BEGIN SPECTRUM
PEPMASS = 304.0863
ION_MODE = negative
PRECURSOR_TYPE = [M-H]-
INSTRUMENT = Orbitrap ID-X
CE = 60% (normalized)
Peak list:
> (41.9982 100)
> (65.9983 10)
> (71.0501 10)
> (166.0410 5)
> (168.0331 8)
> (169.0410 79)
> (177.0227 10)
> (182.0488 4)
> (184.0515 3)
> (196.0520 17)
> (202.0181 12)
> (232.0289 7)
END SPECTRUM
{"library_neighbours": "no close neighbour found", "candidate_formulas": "C10H19ClF3N3S (-1.5 ppm), C15H16ClN3O2 (+1.5 ppm), C10H21F2NO3S2 (+1.6 ppm), C11H9F2N9 (-4.3 ppm); 23 CHNOPSFCl formulas within 5 ppm", "formula": "C15H16ClN3O2", "diagnostic_ions": "41.9982 = cyanate", "smiles": "CCC1(O)CN(C(=O)c2cn[nH]c2-c2ccccc2Cl)C1"}
